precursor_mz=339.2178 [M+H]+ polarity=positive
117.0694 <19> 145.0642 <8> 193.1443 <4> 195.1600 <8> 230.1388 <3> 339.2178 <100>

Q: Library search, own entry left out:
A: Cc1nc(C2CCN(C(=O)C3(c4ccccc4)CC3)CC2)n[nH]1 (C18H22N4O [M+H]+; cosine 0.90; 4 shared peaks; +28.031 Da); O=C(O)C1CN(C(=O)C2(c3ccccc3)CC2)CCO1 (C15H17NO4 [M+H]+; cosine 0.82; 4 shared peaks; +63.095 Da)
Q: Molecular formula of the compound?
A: C20H26N4O
Q: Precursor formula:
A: C20H27N4O+
Q: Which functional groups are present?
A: amide, benzene ring, piperidine
Q: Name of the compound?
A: 1-(1-PHENYLCYCLOPROPANECARBONYL)-4-(4-PROPYL-4H-1,2,4-TRIAZOL-3-YL)PIPERIDINE
Q: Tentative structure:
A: CCCn1cnnc1C1CCN(C(=O)C2(c3ccccc3)CC2)CC1
Q: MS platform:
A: Orbitrap ID-X
Q: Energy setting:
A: 20% (normalized)
